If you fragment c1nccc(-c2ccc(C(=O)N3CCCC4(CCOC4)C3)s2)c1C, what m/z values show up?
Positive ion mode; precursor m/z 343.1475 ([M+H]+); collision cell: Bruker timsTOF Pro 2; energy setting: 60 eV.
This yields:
Dominant: 176.0534. Intermediate: 118.0653 130.0654 143.0734 174.0372 175.0451 178.0498. Minor: 91.0544 117.0574 134.0186 144.0799 189.0609 202.0332 204.0481 219.0583 343.1473.
Collision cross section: 188.7
